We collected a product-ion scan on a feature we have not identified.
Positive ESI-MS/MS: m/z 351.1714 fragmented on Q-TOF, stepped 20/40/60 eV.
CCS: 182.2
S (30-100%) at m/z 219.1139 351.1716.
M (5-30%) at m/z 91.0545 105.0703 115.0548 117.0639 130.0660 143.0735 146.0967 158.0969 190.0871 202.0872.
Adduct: [M+H]+
State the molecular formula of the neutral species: C21H22N2O3
Please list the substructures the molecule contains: amide, carbamate, benzene ring
Please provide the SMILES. O=C(CCc1ccccc1)N1CCc2c(cccc2N2CCOC2=O)C1
